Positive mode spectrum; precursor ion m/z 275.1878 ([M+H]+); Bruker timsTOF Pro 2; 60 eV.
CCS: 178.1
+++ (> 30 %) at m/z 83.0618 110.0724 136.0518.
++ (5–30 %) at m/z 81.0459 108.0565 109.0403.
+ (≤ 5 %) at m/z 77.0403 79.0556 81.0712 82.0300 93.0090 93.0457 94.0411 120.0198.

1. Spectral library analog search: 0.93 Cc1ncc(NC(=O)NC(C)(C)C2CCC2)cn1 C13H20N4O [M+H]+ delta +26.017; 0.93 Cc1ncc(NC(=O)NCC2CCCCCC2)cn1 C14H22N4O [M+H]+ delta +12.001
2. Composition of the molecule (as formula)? C15H22N4O
3. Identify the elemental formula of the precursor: C15H23N4O+
4. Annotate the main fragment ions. 136.0518 C6H6N3O+, 110.0724 C5H8N3+, 108.0565 C5H6N3+, 93.0457 C5H5N2+, 83.0618 C4H7N2+, 81.0712 C6H9+, 81.0459 C4H5N2+
5. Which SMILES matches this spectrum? Cc1ncc(NC(=O)NC2CCCC(C3CC3)C2)cn1
